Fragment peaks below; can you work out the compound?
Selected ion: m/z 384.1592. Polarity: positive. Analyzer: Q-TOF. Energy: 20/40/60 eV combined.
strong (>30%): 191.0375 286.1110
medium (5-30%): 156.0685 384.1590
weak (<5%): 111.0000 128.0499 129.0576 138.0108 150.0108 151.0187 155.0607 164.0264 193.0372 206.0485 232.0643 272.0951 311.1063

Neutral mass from [M+H]+: 384.1592 - 1.0073 = 383.1519 Da.
Taking C20H22ClN5O from the 96 candidates at 10 ppm (+1.7 ppm error, RDBE 12).
Explained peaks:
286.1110 C16H17ClN3+, loss of C4H6N2O
272.0951 C15H15ClN3+, loss of C5H8N2O
191.0375 C10H8ClN2+, loss of C10H15N3O
156.0685 C10H8N2+, loss of C10H15ClN3O
155.0607 C10H7N2+, loss of C10H16ClN3O
The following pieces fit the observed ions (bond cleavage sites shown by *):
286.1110 *C12CCC1CCN2Cc1ccn(-c2ccc(Cl)cc2)n1
191.0375 *Cc1ccn(-c2ccc(Cl)cc2)n1
156.0685 *Cc1ccn(-c2ccc(*)cc2)n1
155.0607 *Cc1ccn(-c2ccc(*)cc2)n1
Assigned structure CCc1nnc(C23CCC2CCN3Cc2ccn(-c3ccc(Cl)cc3)n2)o1; molecular formula C20H22ClN5O.
